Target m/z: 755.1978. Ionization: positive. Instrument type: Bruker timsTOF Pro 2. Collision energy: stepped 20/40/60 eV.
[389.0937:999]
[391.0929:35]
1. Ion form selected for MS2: [2M+Na]+
2. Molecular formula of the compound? C20H18N2O3S
